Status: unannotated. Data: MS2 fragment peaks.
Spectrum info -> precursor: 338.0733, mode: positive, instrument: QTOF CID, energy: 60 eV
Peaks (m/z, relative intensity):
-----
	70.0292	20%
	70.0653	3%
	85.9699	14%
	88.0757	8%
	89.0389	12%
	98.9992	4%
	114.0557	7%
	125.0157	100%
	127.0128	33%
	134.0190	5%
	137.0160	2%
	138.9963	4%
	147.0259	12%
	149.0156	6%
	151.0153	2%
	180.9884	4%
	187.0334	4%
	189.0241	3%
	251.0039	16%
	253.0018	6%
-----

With [M+H]+ as the ion type, we get M = 338.0733 - 1.0073 = 337.0660.
We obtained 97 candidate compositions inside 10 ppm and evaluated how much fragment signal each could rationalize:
C9H11F3N7O2P -1.1 ppm, 92%
C10H13F2N5O4S +1.2 ppm, 92%
C13H15N5O2S2 -2.1 ppm, 92%
C15H16ClN3O2S +2.5 ppm, 98%
C14H16N3O3PS +3.0 ppm, 98%
Coverage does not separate C15H16ClN3O2S from C14H16N3O3PS; the formula is C15H16ClN3O2S (+2.5 ppm, RDBE 9).
How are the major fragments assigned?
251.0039 C11H8ClN2OS+, loss of morpholine (C4H9NO)
125.0157 C7H6Cl+, loss of C8H11N3O2S; chlorobenzyl
89.0389 C7H5+, loss of C8H12ClN3O2S
88.0757 C4H10NO+, loss of C11H7ClN2OS
70.0292 C3H4NO+, loss of C12H13ClN2OS
Bond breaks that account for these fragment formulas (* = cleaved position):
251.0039 *C(=O)Nc1ncc(Cc2ccccc2Cl)s1
125.0157 *Cc1ccccc1Cl
89.0389 *Cc1ccccc1*
88.0757 *N1CCOCC1
Record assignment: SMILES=c1(Cl)ccccc1Cc1cnc(NC(=O)N2CCOCC2)s1; formula=C15H16ClN3O2S
